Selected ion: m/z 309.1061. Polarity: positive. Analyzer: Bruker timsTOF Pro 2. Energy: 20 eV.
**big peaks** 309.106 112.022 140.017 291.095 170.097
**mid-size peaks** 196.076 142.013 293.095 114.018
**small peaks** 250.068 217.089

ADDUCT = [M+H]+
FORMULA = C18H16N2OS
SMILES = Cc1nc(CC(=O)Nc2ccccc2-c2ccccc2)cs1
